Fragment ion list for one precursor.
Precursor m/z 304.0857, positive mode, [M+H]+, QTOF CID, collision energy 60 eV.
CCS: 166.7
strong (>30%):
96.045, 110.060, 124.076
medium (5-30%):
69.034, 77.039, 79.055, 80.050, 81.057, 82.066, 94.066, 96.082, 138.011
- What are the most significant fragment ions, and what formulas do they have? 124.076 C7H10NO+; 110.060 C6H8NO+; 96.082 C6H10N+; 96.045 C5H6NO+; 80.050 C5H6N+
- Formula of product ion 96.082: C6H10N+
- Loss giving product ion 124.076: C8H5ClN2O
- Give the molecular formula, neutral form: C15H14ClN3O2
- Substructures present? benzene ring, aryl chloride
- SMILES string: Cc1cnc(CCCc2nc(-c3ccccc3Cl)no2)o1
